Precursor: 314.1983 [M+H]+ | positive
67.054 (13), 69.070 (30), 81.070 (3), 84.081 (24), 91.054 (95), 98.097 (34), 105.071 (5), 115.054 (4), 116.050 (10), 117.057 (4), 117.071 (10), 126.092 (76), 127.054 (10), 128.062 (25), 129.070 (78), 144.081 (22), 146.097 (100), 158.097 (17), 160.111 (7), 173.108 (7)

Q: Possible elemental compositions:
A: C17H23N5O (+2.4 ppm), C12H29FN3O3P (-6.5 ppm), C12H23F4N5 (+6.6 ppm), C16H27NO5 (+6.7 ppm); 16 CHNOPSFCl formulas within 10 ppm
Q: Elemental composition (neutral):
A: C17H23N5O
Q: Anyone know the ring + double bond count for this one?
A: 9
Q: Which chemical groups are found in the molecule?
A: amide; benzene ring
Q: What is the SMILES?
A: O=C(Cn1nnnc1CCCc1ccccc1)NCC1CCC1
Q: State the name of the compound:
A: N-(cyclobutylmethyl)-2-[5-(3-phenylpropyl)-1H-1,2,3,4-tetrazol-1-yl]acetamide
Q: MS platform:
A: Bruker timsTOF Pro 2
Q: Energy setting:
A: 40 eV
Q: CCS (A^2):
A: 179.3
